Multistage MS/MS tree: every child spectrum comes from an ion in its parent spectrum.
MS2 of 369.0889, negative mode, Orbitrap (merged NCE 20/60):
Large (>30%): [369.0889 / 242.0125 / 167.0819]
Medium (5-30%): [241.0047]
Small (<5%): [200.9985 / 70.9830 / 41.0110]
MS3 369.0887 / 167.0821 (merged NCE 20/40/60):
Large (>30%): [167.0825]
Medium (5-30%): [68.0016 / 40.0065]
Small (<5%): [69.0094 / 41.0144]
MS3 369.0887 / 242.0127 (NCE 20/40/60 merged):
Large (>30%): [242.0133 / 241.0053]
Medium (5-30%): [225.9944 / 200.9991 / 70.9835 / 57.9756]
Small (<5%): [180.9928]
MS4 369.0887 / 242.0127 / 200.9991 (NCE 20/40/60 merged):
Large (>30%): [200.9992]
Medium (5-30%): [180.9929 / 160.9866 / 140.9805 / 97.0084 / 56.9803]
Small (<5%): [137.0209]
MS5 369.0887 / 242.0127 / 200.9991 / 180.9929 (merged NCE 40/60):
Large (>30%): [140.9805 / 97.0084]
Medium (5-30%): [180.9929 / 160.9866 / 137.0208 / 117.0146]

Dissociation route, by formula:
C17H16F3N2O2S-, minus C7H11O2 gives C10H5F3N2S-, minus CHN2 gives C9H4F3S-, minus FH gives C9H3F2S-
Adduct	[M-H]-
Formula	C17H17F3N2O2S
Smiles	CC1(C(=O)Nc2nc(-c3cccc(C(F)(F)F)c3)cs2)CCOCC1
